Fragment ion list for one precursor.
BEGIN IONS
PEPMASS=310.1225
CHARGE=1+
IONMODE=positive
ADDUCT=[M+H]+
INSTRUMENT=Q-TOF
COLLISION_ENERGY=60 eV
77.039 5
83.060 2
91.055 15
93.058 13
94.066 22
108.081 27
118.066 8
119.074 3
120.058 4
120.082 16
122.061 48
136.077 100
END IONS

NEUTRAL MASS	309.1147
FRAGMENTS	136.077 C8H10NO+, 122.061 C7H8NO+, 108.081 C7H10N+
DIAGNOSTIC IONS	77.039 = phenyl
FORMULA	C14H19N3O3S
GROUPS	phenol, aniline nitrogen, sulfonamide, benzene ring, imidazole
SMILES	Cc1nc(S(=O)(=O)Nc2ccc(C)c(O)c2C)cn1CC
